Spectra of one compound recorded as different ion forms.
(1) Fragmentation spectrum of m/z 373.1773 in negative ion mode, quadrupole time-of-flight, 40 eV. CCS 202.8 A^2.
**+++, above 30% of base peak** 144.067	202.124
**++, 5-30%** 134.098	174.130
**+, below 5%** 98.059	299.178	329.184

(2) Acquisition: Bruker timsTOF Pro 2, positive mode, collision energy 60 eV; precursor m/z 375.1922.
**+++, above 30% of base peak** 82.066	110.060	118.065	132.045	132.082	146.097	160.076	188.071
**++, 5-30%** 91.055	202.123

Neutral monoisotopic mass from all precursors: 374.1846 from 373.1773 as [M-H]-, 374.1849 from 375.1922 as [M+H]+.
{"formula": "C20H26N2O5", "fragments": "from the [M+H]+ precursor, 188.071 C11H10NO2+; 160.076 C10H10NO+; 146.097 C10H12N+; 132.082 C9H10N+; 118.065 C8H8N+", "smiles": "c1cc(C(C)C)ccc1N1CCC(C(=O)N2CCOC(CC(=O)O)C2)C1=O", "name": "2-(4-{2-oxo-1-[4-(propan-2-yl)phenyl]pyrrolidine-3-carbonyl}morpholin-2-yl)acetic acid"}
